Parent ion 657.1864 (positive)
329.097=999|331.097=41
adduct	[2M+H]+
formula	C14H17FN2O4S
instrument	Bruker timsTOF Pro 2
collision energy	20 eV
ccs	238.1
